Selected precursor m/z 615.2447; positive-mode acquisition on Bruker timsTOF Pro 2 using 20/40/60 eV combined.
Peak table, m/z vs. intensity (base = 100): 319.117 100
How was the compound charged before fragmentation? [2M+Na]+. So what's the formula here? C16H16N4O2. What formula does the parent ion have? C32H32N8NaO4+. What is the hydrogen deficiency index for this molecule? 11.
